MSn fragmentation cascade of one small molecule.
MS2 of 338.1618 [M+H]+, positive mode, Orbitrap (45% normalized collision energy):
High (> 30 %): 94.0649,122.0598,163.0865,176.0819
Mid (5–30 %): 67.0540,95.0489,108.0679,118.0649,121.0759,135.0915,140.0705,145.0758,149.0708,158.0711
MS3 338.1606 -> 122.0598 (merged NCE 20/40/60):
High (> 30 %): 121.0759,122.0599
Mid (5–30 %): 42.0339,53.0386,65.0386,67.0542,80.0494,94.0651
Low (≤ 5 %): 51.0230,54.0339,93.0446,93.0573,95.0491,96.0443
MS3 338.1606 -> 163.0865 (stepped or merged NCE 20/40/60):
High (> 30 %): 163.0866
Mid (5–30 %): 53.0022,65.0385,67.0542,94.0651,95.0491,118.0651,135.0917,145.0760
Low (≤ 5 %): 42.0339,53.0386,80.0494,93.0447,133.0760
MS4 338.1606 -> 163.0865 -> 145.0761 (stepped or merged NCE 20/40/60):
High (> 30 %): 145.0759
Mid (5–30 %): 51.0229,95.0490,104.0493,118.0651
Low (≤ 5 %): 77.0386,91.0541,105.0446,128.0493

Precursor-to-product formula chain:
C18H20N5O2+ -(C9H9N3O)-> C9H11N2O+ -(H2O)-> C9H9N2+
FORMULA: C18H19N5O2
SMILES: Cc1ncc(C(=O)Oc2ccc(-c3ncn(C)n3)cc2)c(C(C)C)n1
